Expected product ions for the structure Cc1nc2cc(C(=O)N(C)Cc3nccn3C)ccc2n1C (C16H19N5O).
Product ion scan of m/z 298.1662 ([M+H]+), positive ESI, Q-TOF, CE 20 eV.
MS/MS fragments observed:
#m/z (Th) | height | Annotation
95.061 | 19 | C5H7N2+
173.072 | 100 | C10H9N2O+
267.125 | 6 | C15H15N4O+
298.167 | 28 | C16H20N5O+
